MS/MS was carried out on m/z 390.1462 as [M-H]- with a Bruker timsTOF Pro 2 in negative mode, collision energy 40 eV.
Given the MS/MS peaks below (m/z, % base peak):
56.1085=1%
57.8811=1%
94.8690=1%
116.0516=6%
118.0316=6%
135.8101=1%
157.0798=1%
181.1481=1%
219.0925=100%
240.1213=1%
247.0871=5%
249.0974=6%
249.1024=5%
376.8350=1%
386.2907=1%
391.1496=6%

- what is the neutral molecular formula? C22H21N3O4
- Deduced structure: COc1cccc(-c2nn(-c3ccccc3)cc2C(=O)N2CCC(C(=O)O)C2)c1
- Name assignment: 1-[3-(3-methoxyphenyl)-1-phenyl-1H-pyrazole-4-carbonyl]pyrrolidine-3-carboxylic acid
